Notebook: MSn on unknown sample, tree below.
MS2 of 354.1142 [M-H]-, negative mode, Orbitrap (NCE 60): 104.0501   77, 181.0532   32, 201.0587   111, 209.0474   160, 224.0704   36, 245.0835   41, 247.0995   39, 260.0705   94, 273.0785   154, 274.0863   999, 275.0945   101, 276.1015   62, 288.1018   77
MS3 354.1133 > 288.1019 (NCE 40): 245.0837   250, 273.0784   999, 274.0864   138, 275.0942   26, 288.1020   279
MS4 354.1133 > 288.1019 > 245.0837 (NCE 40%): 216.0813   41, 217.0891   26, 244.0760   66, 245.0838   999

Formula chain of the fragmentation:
C20H17FNO4- -(CH3FO2)-> C19H14NO2- -(C2H3O)-> C17H11NO-
Q: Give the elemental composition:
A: C20H18FNO4
Q: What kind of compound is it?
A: Benzenoids > Benzene and substituted derivatives > Biphenyls and derivatives
Q: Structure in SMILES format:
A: COc1cccc(-c2ccc(NC(=O)C3=C(C(=O)O)CCC3)c(F)c2)c1
Q: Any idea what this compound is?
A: Vidofludimus
